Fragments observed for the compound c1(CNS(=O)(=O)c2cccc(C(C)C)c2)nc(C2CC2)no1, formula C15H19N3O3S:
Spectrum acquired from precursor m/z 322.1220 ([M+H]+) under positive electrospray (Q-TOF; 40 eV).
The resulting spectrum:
79.0545 53
91.0549 999
93.0705 44
103.0549 74
104.0627 53
117.0707 158
119.0864 920
147.0924 53
